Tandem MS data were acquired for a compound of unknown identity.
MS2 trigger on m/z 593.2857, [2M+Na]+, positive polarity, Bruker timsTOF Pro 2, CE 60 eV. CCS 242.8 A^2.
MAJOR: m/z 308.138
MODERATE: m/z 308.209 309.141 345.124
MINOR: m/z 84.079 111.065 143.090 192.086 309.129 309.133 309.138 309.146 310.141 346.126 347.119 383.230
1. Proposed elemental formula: C16H19N3O2
2. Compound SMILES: O=C(C(C)n1cccn1)N1CCCc2cccc(OC)c21
